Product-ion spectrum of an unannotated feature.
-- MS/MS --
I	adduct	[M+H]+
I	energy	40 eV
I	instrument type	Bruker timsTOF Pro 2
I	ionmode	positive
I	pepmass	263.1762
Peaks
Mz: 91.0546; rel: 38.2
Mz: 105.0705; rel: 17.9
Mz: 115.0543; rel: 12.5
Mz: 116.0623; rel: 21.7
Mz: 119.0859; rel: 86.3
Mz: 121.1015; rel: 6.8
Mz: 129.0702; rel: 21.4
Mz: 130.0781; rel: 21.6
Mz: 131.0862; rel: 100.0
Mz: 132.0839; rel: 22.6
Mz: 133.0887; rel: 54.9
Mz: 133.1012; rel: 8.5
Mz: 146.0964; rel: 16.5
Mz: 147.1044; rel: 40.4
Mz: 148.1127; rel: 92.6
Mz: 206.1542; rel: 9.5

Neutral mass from [M+H]+: 263.1762 - 1.0073 = 262.1689 Da.
Tolerance 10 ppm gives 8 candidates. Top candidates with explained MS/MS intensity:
C8H22N8S +0.4 ppm, 4%
C15H22N2O2 +3.0 ppm, 96%
C8H19FN8O +8.9 ppm, 86%
C12H26N2O2S -9.8 ppm, 4%
Best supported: C15H22N2O2, mass error +3.0 ppm, RDBE 6.
Peak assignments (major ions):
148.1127 C10H14N+, loss of C5H9NO2
147.1044 C10H13N+, loss of C5H10NO2
133.0887 C9H11N+, loss of C6H12NO2
131.0862 C10H11+, loss of C5H12N2O2
119.0859 C9H11+, loss of C6H12N2O2
116.0623 C9H8+, loss of C6H15N2O2
91.0546 C7H7+, loss of C8H16N2O2; benzyl/tropylium
Rough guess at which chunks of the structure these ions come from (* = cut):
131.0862 *CC(*)c1cc(C)ccc1C
119.0859 *C(*)c1cc(C)ccc1C
116.0623 *C(*)c1cc(C)ccc1C
What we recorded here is 2-(2,5-dimethylphenyl)-N,5-dimethylmorpholine-4-carboxamide, with formula C15H22N2O2 and SMILES CC1COC(c2cc(C)ccc2C)CN1C(=O)NC.
